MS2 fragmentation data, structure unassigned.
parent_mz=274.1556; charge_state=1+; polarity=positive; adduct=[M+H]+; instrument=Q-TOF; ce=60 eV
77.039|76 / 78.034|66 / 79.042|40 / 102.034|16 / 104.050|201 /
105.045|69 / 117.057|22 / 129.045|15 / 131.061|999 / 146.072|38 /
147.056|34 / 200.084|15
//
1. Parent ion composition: C15H20N3O2+
2. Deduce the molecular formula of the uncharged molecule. C15H19N3O2
3. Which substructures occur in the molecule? methoxy, pyridine
4. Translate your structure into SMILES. c1(C2(c3ccncc3)CCC2)noc(C(CC)OC)n1
